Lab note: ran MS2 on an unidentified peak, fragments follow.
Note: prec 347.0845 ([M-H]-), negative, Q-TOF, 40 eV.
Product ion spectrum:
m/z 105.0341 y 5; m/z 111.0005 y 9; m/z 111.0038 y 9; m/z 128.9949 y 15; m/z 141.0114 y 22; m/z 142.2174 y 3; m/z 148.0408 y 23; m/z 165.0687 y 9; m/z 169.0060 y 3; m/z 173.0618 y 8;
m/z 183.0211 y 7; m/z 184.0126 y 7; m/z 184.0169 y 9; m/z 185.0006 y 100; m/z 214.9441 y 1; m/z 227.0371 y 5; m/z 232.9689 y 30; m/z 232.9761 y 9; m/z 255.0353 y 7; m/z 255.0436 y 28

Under [M-H]-, neutral M equals 347.0845 + 1.0073 = 348.0918 Da.
Accurate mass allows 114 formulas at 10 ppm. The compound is C14H21ClN2O4S (+2.1 ppm, 5 rings plus double bonds).
With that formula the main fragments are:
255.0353 C11H12ClN2OS-, loss of C3H8O3
232.9689 C8H6ClO4S-, loss of C6H14N2
141.0114 C7H6ClO-, loss of C7H14N2O3S
111.0005 C6H4Cl-, loss of C8H16N2O4S
105.0341 C7H5O-, loss of C7H15ClN2O3S
For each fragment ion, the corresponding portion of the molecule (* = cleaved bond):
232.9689 *S(=O)(=O)c1ccc(C(=O)OC)c(Cl)c1
141.0114 *C(=O)c1ccc(*)cc1Cl
111.0005 *c1ccc(*)c(Cl)c1
Match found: C14H21ClN2O4S / C(=O)(OC)c1ccc(S(=O)(=O)NC(CC)(CC)CN)cc1Cl
